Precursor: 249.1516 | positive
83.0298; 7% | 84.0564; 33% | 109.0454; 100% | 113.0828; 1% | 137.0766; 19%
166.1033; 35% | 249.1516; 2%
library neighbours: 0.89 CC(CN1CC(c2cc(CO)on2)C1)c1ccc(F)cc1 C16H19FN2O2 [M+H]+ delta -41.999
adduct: [M+H]+
neutral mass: 248.1437
formula: C13H17FN4
precursor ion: C13H18FN4+
diagnostic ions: 109.0454 = fluorobenzyl
rdbe: 7
groups: secondary amine; benzene ring; aryl fluoride
smiles: c1(CNC(C)Cc2ccccc2F)ncnn1C
instrument: Bruker timsTOF Pro 2
collision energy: stepped 20/40/60 eV
ccs: 153.6
